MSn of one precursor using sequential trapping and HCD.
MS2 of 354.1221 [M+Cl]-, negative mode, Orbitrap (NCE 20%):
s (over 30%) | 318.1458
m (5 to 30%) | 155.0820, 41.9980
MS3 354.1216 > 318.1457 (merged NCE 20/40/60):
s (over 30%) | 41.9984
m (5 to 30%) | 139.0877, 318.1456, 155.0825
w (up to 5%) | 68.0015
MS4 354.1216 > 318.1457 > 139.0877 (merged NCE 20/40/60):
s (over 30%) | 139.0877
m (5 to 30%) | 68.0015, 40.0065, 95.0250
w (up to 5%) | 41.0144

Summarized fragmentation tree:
C16H21ClN3O4- -(ClH)-> C16H20N3O4-
Which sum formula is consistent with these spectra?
C16H21N3O4
Structure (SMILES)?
CCC(CC)C(=O)Nc1nonc1-c1ccc(OC)c(OC)c1
